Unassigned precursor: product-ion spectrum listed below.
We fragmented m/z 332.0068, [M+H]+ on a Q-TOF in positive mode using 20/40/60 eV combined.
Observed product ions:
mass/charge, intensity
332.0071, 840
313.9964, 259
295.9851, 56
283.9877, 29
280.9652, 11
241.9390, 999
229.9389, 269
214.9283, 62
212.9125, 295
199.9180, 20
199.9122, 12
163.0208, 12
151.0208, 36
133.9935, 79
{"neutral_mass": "330.9990", "precursor_ion": "C11H15BrN3O2S+", "formula": "C11H14BrN3O2S", "rdbe": "6", "groups": "alcohol, aniline nitrogen, thiophene, pyrimidine, aryl bromide", "name": "2-[({7-bromothieno[3,2-d]pyrimidin-2-yl}amino)methyl]-2-methylpropane-1,3-diol", "smiles": "CC(CO)(CO)CNc1ncc2scc(Br)c2n1"}
